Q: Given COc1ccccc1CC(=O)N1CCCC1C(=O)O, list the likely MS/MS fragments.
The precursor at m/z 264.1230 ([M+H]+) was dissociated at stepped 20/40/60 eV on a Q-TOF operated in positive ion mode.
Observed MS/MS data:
91.0552; 100 / 121.0655; 94 / 116.0713; 81 / 264.1236; 18 / 70.0667; 14 / 93.0709; 6
Ion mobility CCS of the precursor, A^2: 156.9
